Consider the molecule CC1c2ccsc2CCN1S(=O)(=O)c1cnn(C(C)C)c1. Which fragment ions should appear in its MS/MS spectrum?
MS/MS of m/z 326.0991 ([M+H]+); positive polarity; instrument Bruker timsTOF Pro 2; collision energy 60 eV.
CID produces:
#m/z	Relative
160.018	236
133.008	123
130.992	779
111.027	1000
97.012	224
77.040	298
68.039	93
CCS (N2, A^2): 171.9
